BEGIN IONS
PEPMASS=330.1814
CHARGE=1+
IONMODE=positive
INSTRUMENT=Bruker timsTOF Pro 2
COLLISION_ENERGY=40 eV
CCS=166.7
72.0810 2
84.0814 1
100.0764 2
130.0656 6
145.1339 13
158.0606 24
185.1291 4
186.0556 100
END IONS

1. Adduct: [M+H]+
2. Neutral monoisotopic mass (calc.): 329.1739
3. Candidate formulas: C18H23N3O3 (+0.6 ppm), C11H29ClN5O2P (-1.9 ppm), C12H29Cl2N5O (-2.4 ppm), C15H27ClF3NO (+2.4 ppm), C11H28FN5OS2 (+6.7 ppm); 35 CHNOPSFCl formulas within 10 ppm
4. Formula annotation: C18H23N3O3
5. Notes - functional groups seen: amide, tertiary amine, benzene ring, pyridine, morpholine
6. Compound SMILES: CN(C)CC1CN(C(=O)Cn2ccc(=O)c3ccccc32)CCO1
7. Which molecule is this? 1-(2-{2-[(dimethylamino)methyl]morpholin-4-yl}-2-oxoethyl)-1,4-dihydroquinolin-4-one
